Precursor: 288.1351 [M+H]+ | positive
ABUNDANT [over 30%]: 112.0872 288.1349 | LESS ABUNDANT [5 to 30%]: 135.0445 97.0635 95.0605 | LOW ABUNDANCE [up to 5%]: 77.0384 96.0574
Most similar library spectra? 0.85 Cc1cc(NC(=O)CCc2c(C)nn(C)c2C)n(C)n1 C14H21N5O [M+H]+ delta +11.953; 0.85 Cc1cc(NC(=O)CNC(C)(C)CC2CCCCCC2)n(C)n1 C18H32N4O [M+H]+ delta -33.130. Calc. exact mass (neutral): 287.1270. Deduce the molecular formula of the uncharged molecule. C15H17N3O3. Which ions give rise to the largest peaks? 135.0445 C8H7O2+; 112.0872 C5H10N3+; 96.0574 C4H6N3+; 95.0605 C5H7N2+; 77.0384 C6H5+. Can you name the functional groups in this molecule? amide; benzene ring; pyrazole. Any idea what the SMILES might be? Cc1cc(NC(=O)CCc2ccc3c(c2)OCO3)n(C)n1. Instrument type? Bruker timsTOF Pro 2. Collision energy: stepped 20/40/60 eV. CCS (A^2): 163.7.
